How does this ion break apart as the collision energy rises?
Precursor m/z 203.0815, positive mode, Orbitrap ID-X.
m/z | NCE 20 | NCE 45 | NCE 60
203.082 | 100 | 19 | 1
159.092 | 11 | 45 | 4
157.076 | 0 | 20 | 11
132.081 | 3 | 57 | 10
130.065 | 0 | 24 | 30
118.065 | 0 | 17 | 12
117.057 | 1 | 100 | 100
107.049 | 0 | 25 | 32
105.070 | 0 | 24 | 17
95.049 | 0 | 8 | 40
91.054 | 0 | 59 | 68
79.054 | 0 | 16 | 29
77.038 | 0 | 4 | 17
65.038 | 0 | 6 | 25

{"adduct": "[M+H]+", "fragments": "159.092 C10H11N2+; 157.076 C10H9N2+; 107.049 C7H7O+; 95.049 C6H7O+; 91.054 C7H7+; 79.054 C6H7+; 77.038 C6H5+", "formula": "C11H10N2O2", "smiles": "c1(C)cc(C(=O)O)ccc1-n1cccn1", "name": "3-methyl-4-(1H-pyrazol-1-yl)benzoic acid"}
